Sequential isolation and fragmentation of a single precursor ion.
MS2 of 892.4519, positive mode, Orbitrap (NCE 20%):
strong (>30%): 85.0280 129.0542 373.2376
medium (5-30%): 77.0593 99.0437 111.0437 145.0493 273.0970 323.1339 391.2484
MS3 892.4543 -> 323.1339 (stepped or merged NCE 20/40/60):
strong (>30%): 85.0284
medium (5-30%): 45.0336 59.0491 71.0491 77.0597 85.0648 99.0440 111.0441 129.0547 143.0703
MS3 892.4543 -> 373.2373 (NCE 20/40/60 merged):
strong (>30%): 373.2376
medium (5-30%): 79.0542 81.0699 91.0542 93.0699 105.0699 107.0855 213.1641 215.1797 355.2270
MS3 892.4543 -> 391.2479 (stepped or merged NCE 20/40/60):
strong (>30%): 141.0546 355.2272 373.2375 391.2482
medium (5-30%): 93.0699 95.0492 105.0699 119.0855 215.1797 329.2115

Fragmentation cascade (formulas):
C42H70NO19+ -(C19H37NO15)-> C23H33O4+
C42H70NO19+ -(C19H35NO14)-> C23H35O5+
Question: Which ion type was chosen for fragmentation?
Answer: [M+NH4]+
Question: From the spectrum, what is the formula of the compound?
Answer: C42H66O19
Question: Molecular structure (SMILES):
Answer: COC1C(O)C(OC2CCC3(C)C(CCC45CCC6C7(COC(=O)C7)OC4(O)C6(C)CCC35)C2)OC(C)C1OC1OC(CO)C(OC2OC(CO)C(O)C(O)C2O)C(O)C1O
